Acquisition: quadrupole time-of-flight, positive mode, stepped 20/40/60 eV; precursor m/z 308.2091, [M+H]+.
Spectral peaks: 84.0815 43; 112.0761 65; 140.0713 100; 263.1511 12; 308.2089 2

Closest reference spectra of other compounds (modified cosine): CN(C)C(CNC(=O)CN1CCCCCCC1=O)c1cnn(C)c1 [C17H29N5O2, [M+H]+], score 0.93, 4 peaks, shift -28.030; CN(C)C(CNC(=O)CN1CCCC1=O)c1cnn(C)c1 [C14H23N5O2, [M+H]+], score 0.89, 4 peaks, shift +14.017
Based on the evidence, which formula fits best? C15H25N5O2
Formula, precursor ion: C15H26N5O2+
Fragmentation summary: 263.1511 C13H19N4O2+; 140.0713 C7H10NO2+; 112.0761 C6H10NO+; 84.0815 C5H10N+
Can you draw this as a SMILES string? CN(C)C(CNC(=O)CN1CCCCC1=O)c1cnn(C)c1
Annotated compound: N-[2-(dimethylamino)-2-(1-methyl-1H-pyrazol-4-yl)ethyl]-2-(2-oxopiperidin-1-yl)acetamide
